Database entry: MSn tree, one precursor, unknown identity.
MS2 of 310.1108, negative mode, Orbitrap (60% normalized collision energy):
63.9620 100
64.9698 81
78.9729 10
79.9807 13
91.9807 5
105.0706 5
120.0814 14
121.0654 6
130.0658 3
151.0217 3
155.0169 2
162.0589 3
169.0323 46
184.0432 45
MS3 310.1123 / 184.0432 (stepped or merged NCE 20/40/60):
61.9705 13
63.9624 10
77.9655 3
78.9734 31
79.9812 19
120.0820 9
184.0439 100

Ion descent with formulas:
C15H20NO4S-, minus C7H10O2 gives C8H10NO2S-
Question: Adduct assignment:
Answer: [M-H]-
Question: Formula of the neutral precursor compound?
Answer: C15H21NO4S
Question: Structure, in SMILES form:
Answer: Cc1ccc(C)c(S(=O)(=O)N2CCCC2CCC(=O)O)c1
